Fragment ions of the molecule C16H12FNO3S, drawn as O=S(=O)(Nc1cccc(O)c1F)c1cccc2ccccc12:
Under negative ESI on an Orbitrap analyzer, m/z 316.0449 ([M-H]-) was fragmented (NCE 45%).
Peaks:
105.0215 20
125.0276 94
126.0354 100
143.0496 32
231.0682 73
232.0759 80
252.0823 30
316.0442 37
